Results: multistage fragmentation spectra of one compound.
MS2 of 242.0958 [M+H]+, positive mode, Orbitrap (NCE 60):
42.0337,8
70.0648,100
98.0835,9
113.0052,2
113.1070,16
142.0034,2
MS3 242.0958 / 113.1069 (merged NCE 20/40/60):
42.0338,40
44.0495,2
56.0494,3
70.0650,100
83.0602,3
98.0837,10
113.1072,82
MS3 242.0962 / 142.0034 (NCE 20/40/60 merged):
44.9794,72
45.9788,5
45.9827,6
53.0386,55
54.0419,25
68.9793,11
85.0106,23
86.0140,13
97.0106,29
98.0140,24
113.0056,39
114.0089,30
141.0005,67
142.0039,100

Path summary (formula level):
C10H16N3O2S+, minus C4H3NO2S gives C6H13N2+
Question: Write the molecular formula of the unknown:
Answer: C10H15N3O2S
Question: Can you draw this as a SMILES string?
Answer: CN1CCN(Cc2nc(C(=O)O)cs2)CC1
